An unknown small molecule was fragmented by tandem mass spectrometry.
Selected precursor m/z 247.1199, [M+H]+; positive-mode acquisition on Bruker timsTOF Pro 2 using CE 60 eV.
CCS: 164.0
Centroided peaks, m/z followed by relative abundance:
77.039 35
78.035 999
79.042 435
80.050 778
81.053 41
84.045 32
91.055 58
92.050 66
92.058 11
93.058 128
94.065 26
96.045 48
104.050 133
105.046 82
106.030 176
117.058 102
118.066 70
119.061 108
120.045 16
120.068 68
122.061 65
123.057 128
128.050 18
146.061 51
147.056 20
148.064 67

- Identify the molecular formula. C12H14N4O2
- What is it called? N-[2-(5-methyl-1,2,4-oxadiazol-3-yl)propan-2-yl]pyridine-3-carboxamide
- Output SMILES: Cc1nc(C(C)(C)NC(=O)c2cccnc2)no1
